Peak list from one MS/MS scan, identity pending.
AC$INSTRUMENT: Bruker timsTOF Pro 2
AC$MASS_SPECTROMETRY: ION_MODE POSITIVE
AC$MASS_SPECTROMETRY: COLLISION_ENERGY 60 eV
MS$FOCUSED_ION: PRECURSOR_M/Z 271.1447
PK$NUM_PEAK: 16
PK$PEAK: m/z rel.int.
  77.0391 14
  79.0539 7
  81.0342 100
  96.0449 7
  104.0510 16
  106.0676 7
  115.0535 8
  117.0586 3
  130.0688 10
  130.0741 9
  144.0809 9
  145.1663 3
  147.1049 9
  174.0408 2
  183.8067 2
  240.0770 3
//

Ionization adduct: [M+H]+
What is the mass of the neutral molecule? 270.1368
Top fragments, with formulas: 104.0510 C7H6N+, 81.0342 C5H5O+, 77.0391 C6H5+
Annotate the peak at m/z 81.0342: C5H5O+
Single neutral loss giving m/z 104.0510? C9H13NO2
Anyone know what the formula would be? C16H18N2O2
How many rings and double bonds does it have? 9
Groups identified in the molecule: lactam, secondary amine, benzene ring, furan
Assigned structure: O=C1C(NCc2ccco2)CCCN1c1ccccc1
